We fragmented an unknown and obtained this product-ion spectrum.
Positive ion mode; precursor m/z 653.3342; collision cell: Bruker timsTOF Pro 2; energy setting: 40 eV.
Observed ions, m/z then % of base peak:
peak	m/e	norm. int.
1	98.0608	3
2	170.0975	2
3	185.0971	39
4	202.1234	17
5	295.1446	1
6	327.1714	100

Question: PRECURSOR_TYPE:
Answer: [2M+H]+
Question: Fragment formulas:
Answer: 327.1714 C19H23N2O3+, 202.1234 C13H16NO+, 185.0971 C13H13O+
Question: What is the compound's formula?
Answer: C19H22N2O3
Question: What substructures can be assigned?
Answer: amide, lactam, methoxy, benzene ring
Question: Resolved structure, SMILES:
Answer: COc1ccc2ccccc2c1CCNC(=O)C1CCCC(=O)N1
